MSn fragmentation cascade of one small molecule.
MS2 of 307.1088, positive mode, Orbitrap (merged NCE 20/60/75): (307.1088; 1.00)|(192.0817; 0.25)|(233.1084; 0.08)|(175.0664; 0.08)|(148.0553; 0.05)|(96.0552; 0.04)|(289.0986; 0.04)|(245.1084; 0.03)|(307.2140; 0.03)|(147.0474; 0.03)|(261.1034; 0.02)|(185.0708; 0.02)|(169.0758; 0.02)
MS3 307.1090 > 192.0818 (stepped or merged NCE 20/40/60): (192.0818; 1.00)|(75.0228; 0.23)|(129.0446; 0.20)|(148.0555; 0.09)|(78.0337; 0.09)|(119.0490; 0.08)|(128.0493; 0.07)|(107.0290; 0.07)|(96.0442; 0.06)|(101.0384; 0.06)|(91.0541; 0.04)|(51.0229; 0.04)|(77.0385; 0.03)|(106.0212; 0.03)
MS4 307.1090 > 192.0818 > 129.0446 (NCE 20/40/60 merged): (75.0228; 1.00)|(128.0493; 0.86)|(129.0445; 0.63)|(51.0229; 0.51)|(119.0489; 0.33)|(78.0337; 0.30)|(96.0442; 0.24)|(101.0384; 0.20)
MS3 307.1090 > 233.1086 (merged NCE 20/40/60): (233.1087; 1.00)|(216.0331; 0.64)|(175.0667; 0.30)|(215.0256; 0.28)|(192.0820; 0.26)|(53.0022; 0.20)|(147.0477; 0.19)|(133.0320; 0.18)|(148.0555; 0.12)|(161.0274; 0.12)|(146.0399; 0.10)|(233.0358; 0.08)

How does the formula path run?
C15H16FN2O4+ -(C2H2O3)-> C13H14FN2O+
{"adduct": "[M+H]+", "formula": "C15H15FN2O4", "smiles": "Cn1cc(C(=O)O)c(=O)c2cc(F)c(N3CCOCC3)cc21"}
